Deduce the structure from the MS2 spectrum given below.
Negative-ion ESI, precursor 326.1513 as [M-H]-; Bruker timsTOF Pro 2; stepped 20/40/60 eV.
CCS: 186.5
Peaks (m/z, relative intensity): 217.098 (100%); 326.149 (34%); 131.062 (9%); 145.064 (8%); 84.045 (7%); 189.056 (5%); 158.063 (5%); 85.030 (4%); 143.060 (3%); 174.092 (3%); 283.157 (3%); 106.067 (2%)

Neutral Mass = 327.1583
Precursor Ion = C18H20N3O3-
Fragments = 217.098 C12H13N2O2-, 174.092 C11H12NO-, 158.063 C10H8NO-, 131.062 C8H7N2-, 84.045 C4H6NO-
Formula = C18H21N3O3
Rdbe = 10
Groups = amide, benzene ring
Smiles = Cc1noc(C)c1CNC(=O)c1ccccc1N(C)C(=O)C1CC1
